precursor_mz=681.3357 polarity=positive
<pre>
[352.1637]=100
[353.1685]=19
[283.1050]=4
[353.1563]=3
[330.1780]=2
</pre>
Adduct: [2M+Na]+
Formula: C18H23N3O3
Name: 1-cyclopropyl-N-(3-acetamido-2,4-dimethylphenyl)-5-oxopyrrolidine-3-carboxamide
Smiles: CC(=O)Nc1c(C)ccc(NC(=O)C2CC(=O)N(C3CC3)C2)c1C
Instrument: Bruker timsTOF Pro 2
Collision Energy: 20/40/60 eV combined
Ccs: 247.0
